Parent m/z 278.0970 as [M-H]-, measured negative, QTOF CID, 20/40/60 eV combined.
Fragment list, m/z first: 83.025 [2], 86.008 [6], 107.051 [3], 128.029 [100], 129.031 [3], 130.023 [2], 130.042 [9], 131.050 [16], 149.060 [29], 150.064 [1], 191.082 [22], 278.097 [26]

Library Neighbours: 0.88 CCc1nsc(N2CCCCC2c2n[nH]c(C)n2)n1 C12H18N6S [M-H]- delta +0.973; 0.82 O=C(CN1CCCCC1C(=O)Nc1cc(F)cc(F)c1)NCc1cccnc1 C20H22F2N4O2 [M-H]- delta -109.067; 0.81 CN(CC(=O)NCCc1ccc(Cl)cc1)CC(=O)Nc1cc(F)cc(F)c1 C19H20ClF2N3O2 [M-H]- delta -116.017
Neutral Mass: 279.1041
Candidate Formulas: C13H17N3O2S (+0.5 ppm), C12H19ClFNO3 (+1.9 ppm), C14H18NO3P (+6.6 ppm), C13H14FN3O3 (+8.4 ppm); 23 CHNOPSFCl formulas within 10 ppm
Formula: C13H17N3O2S
Precursor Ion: C13H16N3O2S-
Smiles: CCc1nsc(NC(CO)Cc2ccc(O)cc2)n1
